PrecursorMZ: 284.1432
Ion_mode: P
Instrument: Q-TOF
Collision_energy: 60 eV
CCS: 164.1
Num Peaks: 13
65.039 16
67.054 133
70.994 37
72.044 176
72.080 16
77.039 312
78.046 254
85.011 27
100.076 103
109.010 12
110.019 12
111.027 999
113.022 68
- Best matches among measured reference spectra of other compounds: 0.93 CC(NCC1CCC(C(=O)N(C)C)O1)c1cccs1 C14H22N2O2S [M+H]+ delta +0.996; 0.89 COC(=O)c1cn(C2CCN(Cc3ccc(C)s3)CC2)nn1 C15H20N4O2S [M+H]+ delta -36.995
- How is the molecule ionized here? [M+H]+
- Give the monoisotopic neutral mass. 283.1354
- Suggest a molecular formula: C13H21N3O2S
- Unsaturation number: 5
- What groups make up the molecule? amide, urea, thiophene
- Annotation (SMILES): Cc1ccc(CN(C)C(=O)NCCC(=O)N(C)C)s1
